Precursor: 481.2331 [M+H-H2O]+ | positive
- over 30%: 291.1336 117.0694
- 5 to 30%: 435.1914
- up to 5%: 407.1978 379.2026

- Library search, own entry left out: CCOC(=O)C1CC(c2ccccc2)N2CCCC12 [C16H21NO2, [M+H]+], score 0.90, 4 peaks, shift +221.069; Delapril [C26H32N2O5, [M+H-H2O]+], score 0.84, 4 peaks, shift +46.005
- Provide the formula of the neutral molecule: C27H34N2O7
- Key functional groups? carboxylic acid, ester, amide, methoxy, secondary amine, benzene ring
- Suggested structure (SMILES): CCOC(=O)C(CCc1ccccc1)NC(C)C(=O)N1Cc2cc(OC)c(OC)cc2CC1C(=O)O
- Which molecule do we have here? Moexipril
- Instrument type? Orbitrap ID-X
- Collision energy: 20% (normalized)
